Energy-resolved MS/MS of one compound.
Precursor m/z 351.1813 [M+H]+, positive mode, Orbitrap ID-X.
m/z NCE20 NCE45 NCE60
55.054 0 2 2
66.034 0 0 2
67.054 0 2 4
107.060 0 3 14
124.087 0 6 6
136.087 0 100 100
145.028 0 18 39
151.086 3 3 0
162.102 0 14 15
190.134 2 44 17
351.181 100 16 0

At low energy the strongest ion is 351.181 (C20H23N4O2+), but at high energy 136.087 (C7H10N3+) outgrows it.
1. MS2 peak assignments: 190.134 C11H16N3+; 162.102 C9H12N3+; 145.028 C9H5O2+; 136.087 C7H10N3+; 107.060 C6H7N2+
2. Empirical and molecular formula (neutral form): C20H22N4O2
3. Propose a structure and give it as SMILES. Cc1cc(N2CCC(NC(=O)c3cc4ccccc4o3)CC2)nc(C)n1
